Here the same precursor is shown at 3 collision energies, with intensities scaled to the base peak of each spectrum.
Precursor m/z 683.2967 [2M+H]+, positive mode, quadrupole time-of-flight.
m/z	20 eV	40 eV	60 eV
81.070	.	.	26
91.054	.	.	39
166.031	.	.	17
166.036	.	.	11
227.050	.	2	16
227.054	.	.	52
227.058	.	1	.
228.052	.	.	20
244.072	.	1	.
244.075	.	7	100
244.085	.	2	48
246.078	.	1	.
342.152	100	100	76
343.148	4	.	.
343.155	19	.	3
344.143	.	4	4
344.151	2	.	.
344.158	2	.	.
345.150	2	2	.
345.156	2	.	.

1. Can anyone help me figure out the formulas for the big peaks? 342.152 C20H24NO2S+; 227.054 C14H11OS+; 166.031 C8H8NOS+; 91.054 C7H7+; 81.070 C6H9+
2. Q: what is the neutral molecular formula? C20H23NO2S
3. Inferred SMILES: O=C(NC1CCC(O)CC1)c1ccc(SCc2ccccc2)cc1
